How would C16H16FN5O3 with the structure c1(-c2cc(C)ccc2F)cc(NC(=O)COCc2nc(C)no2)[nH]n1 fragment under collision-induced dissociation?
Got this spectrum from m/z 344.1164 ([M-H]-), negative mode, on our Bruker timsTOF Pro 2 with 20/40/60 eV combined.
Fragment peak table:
170.0722:24[C10H8N3-] 190.0788:999[C10H9FN3-] 202.0784:32[C11H9FN3-] 216.0582:46[C11H7FN3O-] 232.0891:439[C12H11FN3O-] 246.0689:107[C12H9FN3O2-] 248.0841:52[C12H11FN3O2-] 344.1162:187[C16H15FN5O3-]
CCS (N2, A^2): 189.9
